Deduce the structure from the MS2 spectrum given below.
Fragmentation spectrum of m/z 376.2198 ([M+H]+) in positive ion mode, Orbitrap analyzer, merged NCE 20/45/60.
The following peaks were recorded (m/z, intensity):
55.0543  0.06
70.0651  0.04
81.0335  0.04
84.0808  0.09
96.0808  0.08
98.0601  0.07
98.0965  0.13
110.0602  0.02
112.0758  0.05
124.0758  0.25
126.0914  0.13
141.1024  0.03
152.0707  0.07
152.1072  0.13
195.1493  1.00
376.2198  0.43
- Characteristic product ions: 84.0808 = tetrahydropyridinium (piperidine type)
- Elemental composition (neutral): C18H28F3N3O2
- Hydrogen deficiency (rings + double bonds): 5
- Structure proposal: O=C(NCC1CC1)C1CCCN(CC(=O)N2CCCC(C(F)(F)F)C2)C1
